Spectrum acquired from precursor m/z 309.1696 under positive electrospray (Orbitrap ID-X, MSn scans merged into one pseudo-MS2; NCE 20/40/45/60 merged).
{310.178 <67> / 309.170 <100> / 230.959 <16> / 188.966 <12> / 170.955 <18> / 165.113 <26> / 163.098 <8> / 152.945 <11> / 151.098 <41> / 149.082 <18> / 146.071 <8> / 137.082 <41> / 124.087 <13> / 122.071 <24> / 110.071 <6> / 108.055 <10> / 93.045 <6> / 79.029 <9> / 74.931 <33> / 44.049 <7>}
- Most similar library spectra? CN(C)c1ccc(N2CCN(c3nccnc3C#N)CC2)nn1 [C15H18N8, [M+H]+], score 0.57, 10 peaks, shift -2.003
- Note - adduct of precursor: [M]+
- what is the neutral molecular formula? C16H19N7
- Can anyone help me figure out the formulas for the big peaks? 165.113 C8H13N4+, 151.098 C7H11N4+, 149.082 C7H9N4+, 137.082 C6H9N4+, 124.087 C6H10N3+, 122.071 C6H8N3+, 108.055 C5H6N3+, 79.029 C4H3N2+
- Structure, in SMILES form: CN(C)c1ccc(N2CCN(c3cnccc3C#N)CC2)nn1
- Identify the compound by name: 3-{4-[6-(dimethylamino)pyridazin-3-yl]piperazin-1-yl}pyridine-4-carbonitrile
